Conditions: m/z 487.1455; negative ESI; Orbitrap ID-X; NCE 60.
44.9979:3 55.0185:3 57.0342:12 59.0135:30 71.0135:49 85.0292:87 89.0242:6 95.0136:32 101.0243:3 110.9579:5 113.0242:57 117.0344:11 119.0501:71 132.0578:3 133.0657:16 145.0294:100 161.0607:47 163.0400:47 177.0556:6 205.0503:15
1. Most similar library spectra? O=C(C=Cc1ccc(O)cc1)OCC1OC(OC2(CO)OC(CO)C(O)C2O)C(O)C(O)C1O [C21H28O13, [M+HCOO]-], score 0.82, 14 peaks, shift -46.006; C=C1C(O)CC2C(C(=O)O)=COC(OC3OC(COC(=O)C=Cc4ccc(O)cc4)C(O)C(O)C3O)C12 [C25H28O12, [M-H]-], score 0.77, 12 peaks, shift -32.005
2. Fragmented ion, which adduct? [M-H]-
3. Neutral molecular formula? C21H28O13
4. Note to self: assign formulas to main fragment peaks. 163.0400 C9H7O3-; 161.0607 C10H9O2-; 145.0294 C9H5O2-; 119.0501 C8H7O-; 113.0242 C5H5O3-; 95.0136 C5H3O2-; 85.0292 C4H5O2-; 71.0135 C3H3O2-
5. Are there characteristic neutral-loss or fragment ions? 163.0400 = coumarate, 113.0242 = hexuronic-acid or hexose ring fragment, 59.0135 = acetate or sugar cross-ring ion
6. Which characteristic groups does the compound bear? ester, phenol, alcohol, glycoside, benzene ring
7. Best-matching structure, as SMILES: O=C(C=Cc1ccc(O)cc1)OCC1OC(O)C(OC2OC(CO)C(O)C(O)C2O)C(O)C1O
